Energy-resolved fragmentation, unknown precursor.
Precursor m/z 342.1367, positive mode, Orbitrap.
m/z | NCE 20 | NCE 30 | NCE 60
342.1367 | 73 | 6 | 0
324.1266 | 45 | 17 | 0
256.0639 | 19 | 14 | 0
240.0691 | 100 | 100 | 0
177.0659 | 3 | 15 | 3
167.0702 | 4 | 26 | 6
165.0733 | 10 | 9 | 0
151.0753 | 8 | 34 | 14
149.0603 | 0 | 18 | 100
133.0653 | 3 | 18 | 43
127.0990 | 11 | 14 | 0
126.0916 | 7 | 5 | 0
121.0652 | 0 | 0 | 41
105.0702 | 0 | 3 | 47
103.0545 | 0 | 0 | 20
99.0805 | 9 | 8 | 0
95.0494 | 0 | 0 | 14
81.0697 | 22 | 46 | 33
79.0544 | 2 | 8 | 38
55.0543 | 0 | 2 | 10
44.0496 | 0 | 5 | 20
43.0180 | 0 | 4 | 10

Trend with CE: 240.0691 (C11H14NO3S+) dominant early, 149.0603 (C9H9O2+) dominant late.
- Identify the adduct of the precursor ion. [M+H]+
- Dominant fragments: 324.1266 C16H22NO4S+, 256.0639 C11H14NO4S+, 240.0691 C11H14NO3S+, 151.0753 C9H11O2+, 149.0603 C9H9O2+, 133.0653 C9H9O+, 127.0990 C7H13NO+, 121.0652 C8H9O+
- Molecular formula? C16H23NO5S
- Molecular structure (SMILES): Cc1cc(C(=O)O)cc(S(=O)(=O)N(C)CC2CCCOC2)c1C
